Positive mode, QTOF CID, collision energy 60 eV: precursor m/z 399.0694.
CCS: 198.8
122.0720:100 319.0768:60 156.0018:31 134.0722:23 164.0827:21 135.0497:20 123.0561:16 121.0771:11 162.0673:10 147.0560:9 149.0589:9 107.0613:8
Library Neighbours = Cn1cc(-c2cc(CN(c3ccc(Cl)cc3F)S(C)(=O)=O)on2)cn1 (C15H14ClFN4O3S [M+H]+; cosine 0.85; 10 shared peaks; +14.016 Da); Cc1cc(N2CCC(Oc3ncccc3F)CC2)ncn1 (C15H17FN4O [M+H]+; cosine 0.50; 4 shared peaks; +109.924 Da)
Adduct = [M+H]+
Candidate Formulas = C16H16ClFN4O3S (+1.4 ppm), C10H20F2N2O8S2 (-2.0 ppm), C17H15FO10 (-7.0 ppm), C12H12ClFN10OS (+8.1 ppm), C10H14ClF2N8O3P (+9.6 ppm); 243 CHNOPSFCl formulas within 10 ppm
Formula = C16H16ClFN4O3S
Smiles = Cc1c(-c2cc(CN(c3ccc(Cl)cc3F)S(C)(=O)=O)on2)cnn1C
